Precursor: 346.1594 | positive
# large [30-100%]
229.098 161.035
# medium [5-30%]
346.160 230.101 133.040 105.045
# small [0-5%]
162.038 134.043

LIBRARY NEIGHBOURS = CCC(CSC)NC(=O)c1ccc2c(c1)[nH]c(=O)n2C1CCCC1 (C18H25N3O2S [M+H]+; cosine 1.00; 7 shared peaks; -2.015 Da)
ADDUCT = [M+H]+
CANDIDATE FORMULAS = C18H23N3O2S (+3.0 ppm), C12H25F2N3O4S (-3.7 ppm), C14H23N3O7 (-4.3 ppm), C15H21F2N3O4 (+6.1 ppm); 58 CHNOPSFCl formulas within 10 ppm
FORMULA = C18H23N3O2S
PRECURSOR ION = C18H24N3O2S+
FRAGMENTS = 229.098 C13H13N2O2+; 161.035 C8H5N2O2+; 133.040 C7H5N2O+
SMILES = O=C(c1ccc2c(c1)[nH]c(=O)n2C1CCCC1)N1CCCSCC1
INSTRUMENT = Bruker timsTOF Pro 2
COLLISION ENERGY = 20/40/60 eV combined
CCS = 189.2
